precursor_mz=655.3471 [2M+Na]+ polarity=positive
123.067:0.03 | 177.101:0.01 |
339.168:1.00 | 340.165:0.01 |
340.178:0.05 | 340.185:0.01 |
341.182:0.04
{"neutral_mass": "316.1787", "formula": "C18H24N2O3", "smiles": "COc1ccc2oc(CN3CCCC(C(=O)N(C)C)C3)cc2c1", "instrument": "Bruker timsTOF Pro 2", "collision_energy": "60 eV", "ccs": "244.5"}
